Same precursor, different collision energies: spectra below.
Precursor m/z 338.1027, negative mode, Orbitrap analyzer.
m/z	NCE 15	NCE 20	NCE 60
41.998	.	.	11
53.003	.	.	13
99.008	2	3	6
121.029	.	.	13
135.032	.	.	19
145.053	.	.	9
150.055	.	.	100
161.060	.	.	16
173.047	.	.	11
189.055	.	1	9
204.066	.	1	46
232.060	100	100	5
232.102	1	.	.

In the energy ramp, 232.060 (C12H10NO4-) starts as the base peak and 150.055 (C8H8NO2-) ends as it.
Q: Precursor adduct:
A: [M-H]-
Q: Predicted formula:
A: C19H17NO5
Q: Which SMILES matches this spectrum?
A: COC(=O)c1ccc(NC(=O)C2CC(=O)OC2c2ccccc2)cc1
